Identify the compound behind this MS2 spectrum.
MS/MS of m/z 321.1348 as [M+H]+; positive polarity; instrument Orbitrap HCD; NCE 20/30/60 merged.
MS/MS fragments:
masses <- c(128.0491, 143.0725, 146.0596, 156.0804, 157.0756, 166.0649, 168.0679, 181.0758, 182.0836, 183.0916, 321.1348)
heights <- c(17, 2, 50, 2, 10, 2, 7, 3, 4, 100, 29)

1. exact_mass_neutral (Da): 320.1273
2. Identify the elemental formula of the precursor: C18H17N4O2+
3. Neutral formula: C18H16N4O2
4. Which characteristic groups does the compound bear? amide, aniline nitrogen, benzene ring, pyridine
5. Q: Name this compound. 4-{[1-(quinolin-2-yl)azetidin-3-yl]oxy}pyridine-2-carboxamide
6. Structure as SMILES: N1(c2ccc3ccccc3n2)CC(Oc2ccnc(C(N)=O)c2)C1
